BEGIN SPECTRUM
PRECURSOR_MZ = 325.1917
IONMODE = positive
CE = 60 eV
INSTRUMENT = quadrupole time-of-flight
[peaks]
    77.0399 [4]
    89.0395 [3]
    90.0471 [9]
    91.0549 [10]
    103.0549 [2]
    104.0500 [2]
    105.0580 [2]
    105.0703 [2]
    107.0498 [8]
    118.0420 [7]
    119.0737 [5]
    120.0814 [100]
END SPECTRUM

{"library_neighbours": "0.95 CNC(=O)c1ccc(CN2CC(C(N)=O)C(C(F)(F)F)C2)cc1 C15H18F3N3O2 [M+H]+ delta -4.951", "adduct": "[M+H]+", "formula": "C20H24N2O2", "smiles": "CNC(=O)c1ccc(CN2CC(C)OCC2c2ccccc2)cc1"}
